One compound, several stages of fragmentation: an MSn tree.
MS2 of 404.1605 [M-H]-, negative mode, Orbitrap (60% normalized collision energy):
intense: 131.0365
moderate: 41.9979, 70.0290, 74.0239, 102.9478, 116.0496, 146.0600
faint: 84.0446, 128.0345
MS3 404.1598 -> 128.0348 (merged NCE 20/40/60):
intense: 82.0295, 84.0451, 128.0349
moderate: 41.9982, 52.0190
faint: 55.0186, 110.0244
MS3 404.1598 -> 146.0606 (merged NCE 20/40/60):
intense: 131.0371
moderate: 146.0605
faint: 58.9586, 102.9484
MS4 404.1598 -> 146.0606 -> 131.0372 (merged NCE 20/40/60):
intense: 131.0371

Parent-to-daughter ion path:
C23H22N3O4- -(C18H16N2O)-> C5H6NO3-
C23H22N3O4- -(C14H14N2O3)-> C9H8NO- -(CH3)-> C8H5NO-
formula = C23H23N3O4
smiles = COc1ccc2c(ccn2CCC(=O)NC(Cc2c[nH]c3ccccc23)C(=O)O)c1
